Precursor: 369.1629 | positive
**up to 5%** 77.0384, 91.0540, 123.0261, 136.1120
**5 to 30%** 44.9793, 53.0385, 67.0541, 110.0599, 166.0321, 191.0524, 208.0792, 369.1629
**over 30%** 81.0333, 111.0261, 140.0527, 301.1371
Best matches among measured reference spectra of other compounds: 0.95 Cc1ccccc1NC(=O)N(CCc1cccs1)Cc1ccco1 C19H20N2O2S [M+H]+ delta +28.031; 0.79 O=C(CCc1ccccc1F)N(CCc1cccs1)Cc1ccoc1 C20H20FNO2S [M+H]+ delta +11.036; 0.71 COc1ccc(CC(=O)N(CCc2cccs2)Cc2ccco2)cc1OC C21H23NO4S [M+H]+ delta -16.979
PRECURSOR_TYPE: [M+H]+
Possible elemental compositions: C21H24N2O2S (-0.6 ppm), C16H27F2O5P (-2.2 ppm), C16H27F3N2S2 (-3.1 ppm), C10H21FN8O6 (-3.2 ppm); 38 CHNOPSFCl formulas within 5 ppm
Write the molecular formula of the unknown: C21H24N2O2S
Which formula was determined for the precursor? C21H25N2O2S+
Structural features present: urea; benzene ring; furan; thiophene
Please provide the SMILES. O=C(NCCCc1ccccc1)N(CCc1cccs1)Cc1ccco1
Which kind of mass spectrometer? Orbitrap ID-X, MSn scans merged into one pseudo-MS2
Which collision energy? stepped or merged NCE 15/20/30/40/60
